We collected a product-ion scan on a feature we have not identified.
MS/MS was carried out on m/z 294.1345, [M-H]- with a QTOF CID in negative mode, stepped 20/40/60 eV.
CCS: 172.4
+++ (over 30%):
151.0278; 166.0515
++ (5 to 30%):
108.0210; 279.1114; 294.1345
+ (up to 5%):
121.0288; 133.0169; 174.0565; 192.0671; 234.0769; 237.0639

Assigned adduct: [M-H]-. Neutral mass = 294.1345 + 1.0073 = 295.1418 Da.
19 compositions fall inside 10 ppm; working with C15H21NO5 (-0.7 ppm; RDBE 6).
Fragment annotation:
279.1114 C14H17NO5-, loss of a methyl radical (CH3)
166.0515 C8H8NO3-, loss of C7H12O2
151.0278 C7H5NO3-, loss of C8H15O2
133.0169 C7H3NO2-, loss of C8H17O3
108.0210 C6H4O2-, loss of C9H16NO3
The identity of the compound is COc1ccc(O)c(C(=O)NCC(C)C(=O)OC(C)C)c1, formula C15H21NO5.
